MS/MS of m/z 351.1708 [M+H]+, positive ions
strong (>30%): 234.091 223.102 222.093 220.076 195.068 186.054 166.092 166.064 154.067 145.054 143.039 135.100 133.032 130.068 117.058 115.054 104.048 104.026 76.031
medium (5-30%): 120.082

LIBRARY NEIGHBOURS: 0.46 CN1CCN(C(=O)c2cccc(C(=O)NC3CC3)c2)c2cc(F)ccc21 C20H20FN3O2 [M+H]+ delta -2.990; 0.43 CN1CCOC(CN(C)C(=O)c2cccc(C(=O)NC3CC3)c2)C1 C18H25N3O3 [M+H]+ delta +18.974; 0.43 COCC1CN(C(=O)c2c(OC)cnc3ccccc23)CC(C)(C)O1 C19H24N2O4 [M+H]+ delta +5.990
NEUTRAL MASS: 350.1630
FORMULA: C21H22N2O3
RDBE: 12
SMILES: CC1(C)CN(C(=O)c2cccc(C(=O)NC3CC3)c2)c2ccccc2O1
INSTRUMENT: Bruker timsTOF Pro 2
COLLISION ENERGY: 60 eV
CCS: 189.2
